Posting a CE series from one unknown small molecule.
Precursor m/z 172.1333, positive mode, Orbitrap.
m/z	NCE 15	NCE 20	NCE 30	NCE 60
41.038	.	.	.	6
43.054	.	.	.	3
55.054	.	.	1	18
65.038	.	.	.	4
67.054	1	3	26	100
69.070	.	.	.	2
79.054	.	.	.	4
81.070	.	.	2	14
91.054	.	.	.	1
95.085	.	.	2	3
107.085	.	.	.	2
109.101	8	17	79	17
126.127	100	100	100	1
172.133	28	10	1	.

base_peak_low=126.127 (C8H16N+); base_peak_high=67.054 (C5H7+)
- Name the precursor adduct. [M+H]+
- Which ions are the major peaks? 126.127 C8H16N+, 109.101 C8H13+, 81.070 C6H9+, 67.054 C5H7+, 55.054 C4H7+
- Write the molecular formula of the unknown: C9H17NO2
- What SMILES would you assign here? CC1CCCC(C(N)C(=O)O)C1
